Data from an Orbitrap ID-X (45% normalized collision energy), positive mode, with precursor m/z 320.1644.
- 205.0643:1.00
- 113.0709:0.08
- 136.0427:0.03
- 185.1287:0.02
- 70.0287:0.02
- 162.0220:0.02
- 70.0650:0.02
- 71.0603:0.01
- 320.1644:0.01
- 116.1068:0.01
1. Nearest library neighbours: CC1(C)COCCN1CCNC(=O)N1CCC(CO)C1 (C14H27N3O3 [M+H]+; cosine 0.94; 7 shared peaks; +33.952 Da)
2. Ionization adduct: [M+H]+
3. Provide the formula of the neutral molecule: C13H25N3O4S
4. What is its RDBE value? 3
5. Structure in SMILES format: CC1(C)COCCN1CCNC(=O)N1CCS(=O)(=O)CC1
